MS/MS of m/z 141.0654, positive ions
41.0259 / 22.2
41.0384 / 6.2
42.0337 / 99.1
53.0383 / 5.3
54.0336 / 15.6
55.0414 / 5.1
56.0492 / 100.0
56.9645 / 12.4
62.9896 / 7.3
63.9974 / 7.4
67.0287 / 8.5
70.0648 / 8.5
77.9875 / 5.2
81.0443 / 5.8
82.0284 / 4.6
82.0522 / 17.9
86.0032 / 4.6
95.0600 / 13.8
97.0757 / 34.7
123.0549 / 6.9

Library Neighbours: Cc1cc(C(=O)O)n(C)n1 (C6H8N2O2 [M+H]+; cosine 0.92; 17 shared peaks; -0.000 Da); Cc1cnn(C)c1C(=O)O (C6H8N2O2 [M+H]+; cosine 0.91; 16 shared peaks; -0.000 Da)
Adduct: [M+H]+
Formula: C6H8N2O2
Precursor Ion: C6H9N2O2+
Smiles: Cc1n[nH]c(C)c1C(=O)O
Instrument: Orbitrap ID-X
Collision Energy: 60% (normalized)
